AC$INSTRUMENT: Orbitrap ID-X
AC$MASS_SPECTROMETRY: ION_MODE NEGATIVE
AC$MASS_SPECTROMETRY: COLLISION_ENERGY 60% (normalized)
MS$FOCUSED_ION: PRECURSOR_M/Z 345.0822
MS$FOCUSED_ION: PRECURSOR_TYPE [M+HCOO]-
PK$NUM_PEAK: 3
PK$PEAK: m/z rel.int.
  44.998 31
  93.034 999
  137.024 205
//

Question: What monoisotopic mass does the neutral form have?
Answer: 300.0845
Question: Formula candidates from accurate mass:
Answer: C13H16O8 (-1.7 ppm), C14H17FO4S (+2.8 ppm), C9H13ClN8O2 (-3.3 ppm), C7H12ClF3N8 (+4.8 ppm); 24 CHNOPSFCl formulas within 5 ppm
Question: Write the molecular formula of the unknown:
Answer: C13H16O8
Question: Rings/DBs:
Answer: 6
Question: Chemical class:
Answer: Organooxygen compounds / Carbohydrates and carbohydrate conjugates
Question: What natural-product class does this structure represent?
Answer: Shikimates and Phenylpropanoids; Phenolic acids (C6-C1); Simple phenolic acids
Question: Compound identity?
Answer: 4-(beta-D-glucosyloxy)benzoic acid
Question: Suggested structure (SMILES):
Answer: O=C(O)c1ccc(OC2OC(CO)C(O)C(O)C2O)cc1
Question: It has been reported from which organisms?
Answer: Pinus densiflora, Picea abies, Lithospermum erythrorhizon and 5 more
